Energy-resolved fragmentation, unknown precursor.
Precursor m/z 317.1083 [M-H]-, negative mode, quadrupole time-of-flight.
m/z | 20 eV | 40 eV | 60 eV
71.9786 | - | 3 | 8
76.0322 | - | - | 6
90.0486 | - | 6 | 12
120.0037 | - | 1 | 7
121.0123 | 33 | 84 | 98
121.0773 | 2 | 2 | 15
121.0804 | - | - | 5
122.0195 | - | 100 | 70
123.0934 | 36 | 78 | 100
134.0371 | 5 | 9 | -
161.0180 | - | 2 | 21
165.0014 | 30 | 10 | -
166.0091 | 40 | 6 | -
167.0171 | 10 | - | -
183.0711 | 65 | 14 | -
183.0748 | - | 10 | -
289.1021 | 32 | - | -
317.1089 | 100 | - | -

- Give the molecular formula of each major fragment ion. 183.0711 C7H11N4S-, 167.0171 C8H7O2S-, 165.0014 C8H5O2S-, 122.0195 C7H6S-, 121.0123 C7H5S-, 90.0486 C7H6-
- Based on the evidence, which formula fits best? C15H18N4O2S
- Inferred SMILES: C1CCCCC1n1nnnc1SCc1ccc(C(=O)O)cc1
- Proposed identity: 4-{[(1-cyclohexyl-1H-1,2,3,4-tetrazol-5-yl)sulfanyl]methyl}benzoic acid
